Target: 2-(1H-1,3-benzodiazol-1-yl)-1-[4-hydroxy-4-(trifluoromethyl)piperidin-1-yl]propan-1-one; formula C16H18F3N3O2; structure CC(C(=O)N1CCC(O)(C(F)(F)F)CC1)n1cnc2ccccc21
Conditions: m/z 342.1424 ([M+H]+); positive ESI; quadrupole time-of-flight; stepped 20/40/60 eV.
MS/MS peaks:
'119.0610','8' | '150.0530','23' "C6H7F3N+" | '168.0635','26' "C6H9F3NO+" | '170.0791','4' "C6H11F3NO+" | '196.0949','61' "C8H13F3NO+" | '342.1434','100' "C16H19F3N3O2+"
Collision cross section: 177.4
